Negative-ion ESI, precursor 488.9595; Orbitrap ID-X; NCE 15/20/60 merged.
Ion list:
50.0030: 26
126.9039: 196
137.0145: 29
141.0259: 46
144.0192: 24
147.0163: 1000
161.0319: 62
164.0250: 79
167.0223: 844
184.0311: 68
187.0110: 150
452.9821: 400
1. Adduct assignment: [M+Cl]-
2. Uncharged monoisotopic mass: 453.9914
3. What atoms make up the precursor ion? C14H11ClF4IN4O-
4. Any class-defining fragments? 126.9039 = iodide
5. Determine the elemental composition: C14H11F4IN4O
6. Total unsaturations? 9
7. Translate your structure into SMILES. O=C(Cn1nc(C(F)F)cc1C(F)F)NN=Cc1cccc(I)c1
